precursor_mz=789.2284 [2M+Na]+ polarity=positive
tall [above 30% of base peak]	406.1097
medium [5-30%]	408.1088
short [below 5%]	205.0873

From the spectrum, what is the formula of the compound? C21H21NO4S
Structure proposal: COc1ccc(OC)c(S(=O)(=O)Nc2ccccc2Cc2ccccc2)c1
Which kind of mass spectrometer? Bruker timsTOF Pro 2
Collision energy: 20/40/60 eV combined
Collision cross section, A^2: 263.0
